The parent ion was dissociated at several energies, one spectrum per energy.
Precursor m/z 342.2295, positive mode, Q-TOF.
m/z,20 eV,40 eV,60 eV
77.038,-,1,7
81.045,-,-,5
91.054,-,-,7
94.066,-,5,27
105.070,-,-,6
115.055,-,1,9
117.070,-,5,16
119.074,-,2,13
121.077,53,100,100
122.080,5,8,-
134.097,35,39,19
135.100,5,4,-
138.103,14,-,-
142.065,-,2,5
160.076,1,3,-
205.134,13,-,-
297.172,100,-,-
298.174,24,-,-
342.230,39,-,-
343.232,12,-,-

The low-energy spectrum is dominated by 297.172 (C17H21N4O+), the high-energy spectrum by 121.077 (C7H9N2+).
What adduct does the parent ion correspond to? [M+H]+
Propose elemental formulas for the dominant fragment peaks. 297.172 C17H21N4O+; 205.134 C12H17N2O+; 138.103 C7H12N3+; 134.097 C9H12N+; 121.077 C7H9N2+; 117.070 C9H9+; 94.066 C6H8N+
MolecularFormula: C19H27N5O
Top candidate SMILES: Cc1ccc(C(CNC(=O)NC2CCCc3cn[nH]c32)N(C)C)cc1
